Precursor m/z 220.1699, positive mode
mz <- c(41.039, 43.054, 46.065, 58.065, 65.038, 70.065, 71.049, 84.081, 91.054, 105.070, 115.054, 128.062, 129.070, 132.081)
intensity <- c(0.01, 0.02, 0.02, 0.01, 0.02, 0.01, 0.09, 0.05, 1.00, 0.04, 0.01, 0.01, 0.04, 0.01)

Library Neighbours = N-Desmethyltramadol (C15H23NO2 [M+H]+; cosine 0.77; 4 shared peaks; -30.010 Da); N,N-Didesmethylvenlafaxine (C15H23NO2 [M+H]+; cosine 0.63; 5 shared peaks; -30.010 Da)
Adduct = [M+H]+
Formula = C14H21NO
Smiles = CCNC(Cc1ccccc1)C1CCCO1
Name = Zylofuramine
Instrument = Orbitrap ID-X
Collision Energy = 60% (normalized)
